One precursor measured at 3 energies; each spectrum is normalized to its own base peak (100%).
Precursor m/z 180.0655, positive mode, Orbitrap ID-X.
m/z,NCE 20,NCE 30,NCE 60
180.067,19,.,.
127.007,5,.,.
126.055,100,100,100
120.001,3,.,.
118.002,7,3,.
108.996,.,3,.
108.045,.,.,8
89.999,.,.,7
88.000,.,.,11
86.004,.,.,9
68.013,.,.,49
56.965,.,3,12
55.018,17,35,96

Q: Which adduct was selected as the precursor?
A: [M+H-H2O]+
Q: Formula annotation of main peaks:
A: 126.055 C6H8NO2+, 55.018 C3H3O+
Q: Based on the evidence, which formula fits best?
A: C9H11NO4
Q: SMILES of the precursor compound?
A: Cc1cc(O)cc(=O)n1CCC(=O)O
